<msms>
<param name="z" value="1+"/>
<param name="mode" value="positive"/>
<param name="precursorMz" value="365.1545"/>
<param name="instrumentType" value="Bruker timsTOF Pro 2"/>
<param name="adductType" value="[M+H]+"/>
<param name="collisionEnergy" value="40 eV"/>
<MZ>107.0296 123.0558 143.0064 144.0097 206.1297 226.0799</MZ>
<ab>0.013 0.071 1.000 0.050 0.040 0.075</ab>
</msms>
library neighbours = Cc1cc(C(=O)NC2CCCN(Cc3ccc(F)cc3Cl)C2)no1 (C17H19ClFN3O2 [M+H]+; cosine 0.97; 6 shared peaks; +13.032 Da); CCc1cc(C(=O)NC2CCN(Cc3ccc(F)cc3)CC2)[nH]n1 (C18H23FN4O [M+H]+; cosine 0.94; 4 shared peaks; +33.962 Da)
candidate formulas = C18H22ClFN4O (+1.7 ppm), C16H21FN6OS (-2.6 ppm), C17H23F3O5 (-7.0 ppm), C20H25FO3S (-9.9 ppm); 91 CHNOPSFCl formulas within 10 ppm
formula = C18H22ClFN4O
smiles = Cc1cc(C(=O)NC2CCCN(Cc3ccc(F)cc3Cl)C2)n(C)n1
